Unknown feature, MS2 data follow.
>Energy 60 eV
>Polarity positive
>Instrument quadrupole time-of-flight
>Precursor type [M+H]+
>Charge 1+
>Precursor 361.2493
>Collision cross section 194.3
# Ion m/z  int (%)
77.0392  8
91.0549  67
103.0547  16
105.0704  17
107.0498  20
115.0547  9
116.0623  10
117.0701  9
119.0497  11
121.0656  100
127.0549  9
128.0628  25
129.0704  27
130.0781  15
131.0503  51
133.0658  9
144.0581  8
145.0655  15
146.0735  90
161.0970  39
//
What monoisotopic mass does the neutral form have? 360.2413. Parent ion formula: C21H33N2O3+. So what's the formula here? C21H32N2O3. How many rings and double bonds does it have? 7. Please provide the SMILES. c1cc(OC)ccc1C(NC(=O)NC1CCC(OC(C)C)CC1)C1CC1.
